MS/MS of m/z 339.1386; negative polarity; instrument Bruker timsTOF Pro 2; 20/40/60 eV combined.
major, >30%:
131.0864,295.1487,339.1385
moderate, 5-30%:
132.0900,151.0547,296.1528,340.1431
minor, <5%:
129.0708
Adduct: [M-H]-
Formula: C16H24N2O4S
Fragments: 295.1487 C15H23N2O2S-, 151.0547 C4H11N2O2S-, 131.0864 C10H11-
Groups: carboxylic acid; sulfonamide; benzene ring; pyrrolidine
Smiles: c1cc(C2CN(S(=O)(=O)N(C)C(C)C)CC2C(=O)O)ccc1C
